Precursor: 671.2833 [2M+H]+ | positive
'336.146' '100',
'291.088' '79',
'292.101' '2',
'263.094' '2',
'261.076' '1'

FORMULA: C18H17N5O2
PRECURSOR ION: C36H35N10O4+
SMILES: CN(C)C(=O)c1cccc(NC(=O)c2cccc(-c3ncn[nH]3)c2)c1
INSTRUMENT: Bruker timsTOF Pro 2
COLLISION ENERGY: stepped 20/40/60 eV
CCS: 248.1
